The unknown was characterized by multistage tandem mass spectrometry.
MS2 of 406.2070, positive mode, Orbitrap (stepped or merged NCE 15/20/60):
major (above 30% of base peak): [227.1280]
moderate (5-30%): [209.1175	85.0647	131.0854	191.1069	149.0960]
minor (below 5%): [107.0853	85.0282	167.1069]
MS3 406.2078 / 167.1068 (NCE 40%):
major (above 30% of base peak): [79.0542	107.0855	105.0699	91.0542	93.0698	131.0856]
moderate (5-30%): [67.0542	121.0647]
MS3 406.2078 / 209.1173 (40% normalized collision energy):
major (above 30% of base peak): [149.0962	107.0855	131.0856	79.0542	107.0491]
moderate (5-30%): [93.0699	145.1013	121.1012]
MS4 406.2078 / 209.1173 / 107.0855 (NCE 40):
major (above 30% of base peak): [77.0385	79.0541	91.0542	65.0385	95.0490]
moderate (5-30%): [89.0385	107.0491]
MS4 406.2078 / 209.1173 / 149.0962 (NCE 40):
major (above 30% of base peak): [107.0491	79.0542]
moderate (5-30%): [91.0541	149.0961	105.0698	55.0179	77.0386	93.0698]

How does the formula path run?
C18H32NO9+, minus C8H17NO7 gives C10H15O2+
C18H32NO9+, minus C6H15NO6 gives C12H17O3+, minus C4H6O3 gives C8H11+
C18H32NO9+, minus C6H15NO6 gives C12H17O3+, minus C2H4O2 gives C10H13O+
ADDUCT	[M+NH4]+
FORMULA	C18H28O9
NP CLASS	Fatty acids > Fatty acyl glycosides > Fatty acyl glycosides of mono- and disaccharides
SMILES	O=C(O)CC1CCC(=O)C1CC=CCCOC1OC(CO)C(O)C(O)C1O
REPORTED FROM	Solanum tuberosum, Origanum vulgare and others
